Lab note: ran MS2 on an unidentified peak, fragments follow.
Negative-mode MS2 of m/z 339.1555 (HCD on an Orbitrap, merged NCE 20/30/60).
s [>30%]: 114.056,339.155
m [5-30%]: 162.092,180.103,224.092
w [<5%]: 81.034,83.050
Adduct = [M-H]-
Formula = C16H24N2O6
Class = Organic acids and derivatives > Carboxylic acids and derivatives > Amino acids, peptides, and analogues
Smiles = C1(C(=O)O)CCCN1C(=O)CCCCC(=O)N1CCCC1C(=O)O
Name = Miridesap
